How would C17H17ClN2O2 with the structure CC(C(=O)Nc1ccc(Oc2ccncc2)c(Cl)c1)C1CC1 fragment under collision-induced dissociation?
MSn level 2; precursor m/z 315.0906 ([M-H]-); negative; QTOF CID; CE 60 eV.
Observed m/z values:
89.003: 6, 94.030: 13, 132.009: 23, 139.990: 2, 140.999: 3, 167.986: 100
